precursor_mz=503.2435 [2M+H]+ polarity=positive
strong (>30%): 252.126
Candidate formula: C11H14FN5O. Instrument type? Bruker timsTOF Pro 2. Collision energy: 40 eV. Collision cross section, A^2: 233.6.
